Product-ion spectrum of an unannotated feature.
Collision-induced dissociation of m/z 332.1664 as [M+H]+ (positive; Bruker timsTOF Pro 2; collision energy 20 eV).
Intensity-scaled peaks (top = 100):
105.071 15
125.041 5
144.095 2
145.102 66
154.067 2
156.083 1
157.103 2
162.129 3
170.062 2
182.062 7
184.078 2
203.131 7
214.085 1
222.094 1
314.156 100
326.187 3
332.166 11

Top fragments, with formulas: 314.156 C19H21FNO2+; 182.062 C9H9FNO2+; 125.041 C7H6FO+
What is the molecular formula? C19H22FNO3
SMILES: Cc1ccc(CC(CO)CNC(=O)COc2ccc(F)cc2)cc1
